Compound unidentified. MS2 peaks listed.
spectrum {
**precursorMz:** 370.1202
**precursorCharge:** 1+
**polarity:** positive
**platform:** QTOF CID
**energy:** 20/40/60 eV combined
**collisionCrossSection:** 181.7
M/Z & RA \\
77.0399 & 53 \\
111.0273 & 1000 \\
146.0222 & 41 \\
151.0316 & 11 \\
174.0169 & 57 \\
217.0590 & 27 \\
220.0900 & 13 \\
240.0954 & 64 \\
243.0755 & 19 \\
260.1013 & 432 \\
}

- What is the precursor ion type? [M+H]+
- Which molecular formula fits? C17H18F3N3OS
- Propose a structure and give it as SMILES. c1cc(C(=O)N2CCN(C(C)c3ccsc3)CC2)c(C(F)(F)F)cn1
